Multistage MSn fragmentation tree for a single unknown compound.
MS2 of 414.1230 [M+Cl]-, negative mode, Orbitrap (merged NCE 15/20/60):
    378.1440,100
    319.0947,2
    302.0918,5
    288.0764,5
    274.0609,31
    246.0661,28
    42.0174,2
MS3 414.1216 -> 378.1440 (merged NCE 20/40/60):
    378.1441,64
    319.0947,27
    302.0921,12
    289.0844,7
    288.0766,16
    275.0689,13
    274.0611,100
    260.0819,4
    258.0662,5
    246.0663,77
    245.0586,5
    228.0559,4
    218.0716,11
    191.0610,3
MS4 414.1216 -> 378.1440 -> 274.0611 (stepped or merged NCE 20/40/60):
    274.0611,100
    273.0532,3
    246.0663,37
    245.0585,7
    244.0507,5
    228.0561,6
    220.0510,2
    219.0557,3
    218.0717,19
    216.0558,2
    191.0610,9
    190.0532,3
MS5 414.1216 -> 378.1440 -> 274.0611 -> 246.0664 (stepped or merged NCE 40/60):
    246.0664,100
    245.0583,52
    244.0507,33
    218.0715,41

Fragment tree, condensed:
C21H21ClN3O4- -(ClH)-> C21H20N3O4- -(C5H12O2)-> C16H8N3O2- -(CO)-> C15H8N3O-
What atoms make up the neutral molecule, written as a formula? C21H21N3O4
Connectivity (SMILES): C#Cc1cccc(Nc2ncnc3cc(OCCOC)c(OCCO)cc23)c1
